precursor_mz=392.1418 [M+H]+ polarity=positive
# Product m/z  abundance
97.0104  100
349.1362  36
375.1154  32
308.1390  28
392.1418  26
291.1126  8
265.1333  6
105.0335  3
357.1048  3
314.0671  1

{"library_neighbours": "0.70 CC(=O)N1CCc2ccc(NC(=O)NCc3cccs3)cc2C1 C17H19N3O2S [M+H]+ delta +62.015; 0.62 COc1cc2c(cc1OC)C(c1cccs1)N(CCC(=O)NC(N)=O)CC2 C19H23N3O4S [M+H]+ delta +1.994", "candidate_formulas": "C13H27ClFN3O5S (+0.3 ppm), C13H21N5O9 (+1.5 ppm), C22H21N3O2S (-2.4 ppm); 67 CHNOPSFCl formulas within 5 ppm", "formula": "C22H21N3O2S", "neutral_losses": "H3N (ammonia) to 375.1154", "smiles": "O=C(NCc1cccs1)Nc1ccc2c(c1)N(C(=O)c1ccccc1)CCC2", "instrument": "Orbitrap ID-X", "collision_energy": "NCE 15"}
